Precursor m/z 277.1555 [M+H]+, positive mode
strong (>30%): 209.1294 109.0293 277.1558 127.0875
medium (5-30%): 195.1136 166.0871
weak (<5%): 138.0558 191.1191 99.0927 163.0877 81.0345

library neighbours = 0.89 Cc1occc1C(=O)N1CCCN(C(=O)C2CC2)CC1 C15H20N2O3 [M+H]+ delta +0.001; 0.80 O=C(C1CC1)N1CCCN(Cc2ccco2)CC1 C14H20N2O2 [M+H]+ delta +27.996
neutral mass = 276.1474
formula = C15H20N2O3
precursor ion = C15H21N2O3+
groups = amide; furan
smiles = C1CC1C(=O)N1CCCN(C(=O)c2occc2C)CC1
instrument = Bruker timsTOF Pro 2
collision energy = 20/40/60 eV combined
ccs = 156.5
